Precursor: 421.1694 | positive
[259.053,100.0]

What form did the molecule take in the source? [M+H]+. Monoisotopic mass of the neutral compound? 420.1620. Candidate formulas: C23H24N4O2S (+0.3 ppm), C18H25ClN8S (+2.3 ppm), C21H29N2O3PS (-3.6 ppm), C25H25ClN2O2 (+4.0 ppm); 86 CHNOPSFCl formulas within 5 ppm. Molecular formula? C23H24N4O2S. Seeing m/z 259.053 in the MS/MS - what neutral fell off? C10H14N2. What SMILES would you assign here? COc1ccccc1-c1ccc(SCC(=O)N2CCN(c3ccccc3)CC2)nn1. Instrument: Orbitrap ID-X. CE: NCE 20.
